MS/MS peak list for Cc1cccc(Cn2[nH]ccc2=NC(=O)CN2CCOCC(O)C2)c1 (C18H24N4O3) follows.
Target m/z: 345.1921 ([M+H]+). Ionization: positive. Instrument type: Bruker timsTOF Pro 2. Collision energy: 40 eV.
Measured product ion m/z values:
peaks = [
    (99.0688, 9),
    (100.0768, 25, "C5H10NO+"),
    (105.0710, 32, "C8H9+"),
    (112.0767, 9, "C6H10NO+"),
    (130.0872, 100, "C6H12NO2+")
]
Ion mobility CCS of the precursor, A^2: 177.2
